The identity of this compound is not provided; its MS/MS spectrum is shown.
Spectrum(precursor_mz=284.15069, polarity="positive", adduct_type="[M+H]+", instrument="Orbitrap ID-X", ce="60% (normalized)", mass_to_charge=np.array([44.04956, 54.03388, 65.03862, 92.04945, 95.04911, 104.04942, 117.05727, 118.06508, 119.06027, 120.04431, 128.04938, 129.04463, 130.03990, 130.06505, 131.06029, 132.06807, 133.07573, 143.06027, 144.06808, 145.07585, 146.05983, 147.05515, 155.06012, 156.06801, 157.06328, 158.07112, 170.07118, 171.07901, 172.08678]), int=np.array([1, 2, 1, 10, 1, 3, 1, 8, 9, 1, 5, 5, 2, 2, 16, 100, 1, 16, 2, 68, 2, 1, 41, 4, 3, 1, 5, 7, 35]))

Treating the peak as [M+H]+ leaves a neutral of 284.15069 - 1.0073 = 283.1434 Da.
Accurate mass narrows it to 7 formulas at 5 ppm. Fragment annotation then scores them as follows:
C15H17N5O +0.4 ppm, 100%
C7H19ClFN9 -0.6 ppm, 56%
C12H18FN5O2 -3.7 ppm, 66%
Final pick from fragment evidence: C15H17N5O, at +0.4 ppm, RDBE 10.
Explaining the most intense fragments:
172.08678 C10H10N3+, loss of C5H8N2O
171.07901 C10H9N3+, loss of C5H9N2O
155.06012 C10H7N2+, loss of C5H11N3O
145.07585 C9H9N2+, loss of C6H9N3O
143.06027 C9H7N2+, loss of C6H11N3O
128.04938 C9H6N+, loss of C6H12N4O
92.04945 C6H6N+, loss of C9H12N4O
Identified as CC(C)c1noc(CNc2ccccc2-n2cccn2)n1 (molecular formula C15H17N5O).
